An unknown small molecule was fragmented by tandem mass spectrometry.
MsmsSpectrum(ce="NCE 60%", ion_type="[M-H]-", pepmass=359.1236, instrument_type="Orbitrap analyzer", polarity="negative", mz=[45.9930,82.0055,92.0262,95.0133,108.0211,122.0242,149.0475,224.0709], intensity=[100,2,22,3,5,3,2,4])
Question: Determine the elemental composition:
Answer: C18H20N2O6
Question: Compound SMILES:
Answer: CCOC(=O)C1=C(C)NC(C)=C(C(=O)OC)C1c1cccc([N+](=O)[O-])c1
Question: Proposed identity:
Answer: nitrendipine
